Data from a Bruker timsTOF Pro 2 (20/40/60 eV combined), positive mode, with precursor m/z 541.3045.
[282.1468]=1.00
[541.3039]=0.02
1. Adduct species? [2M+Na]+
2. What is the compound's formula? C16H21NO2
3. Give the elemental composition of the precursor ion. C32H42N2NaO4+
